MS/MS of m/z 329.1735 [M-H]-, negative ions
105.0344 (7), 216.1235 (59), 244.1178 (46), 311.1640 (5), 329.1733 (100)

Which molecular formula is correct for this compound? C16H22N6O2
For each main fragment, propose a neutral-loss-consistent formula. 311.1640 C16H19N6O-, 216.1235 C11H14N5-, 105.0344 C7H5O-
Output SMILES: Cc1nc2ccc(N3CCC(C(O)C(=O)NC4CC4)CC3)nn2n1
Instrument: Bruker timsTOF Pro 2
CE: 20/40 eV combined
CCS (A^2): 189.2
